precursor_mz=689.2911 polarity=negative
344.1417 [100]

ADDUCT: [2M-H]-
FORMULA: C18H20FN3O3
INSTRUMENT: Bruker timsTOF Pro 2
COLLISION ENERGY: 20 eV
CCS: 257.6
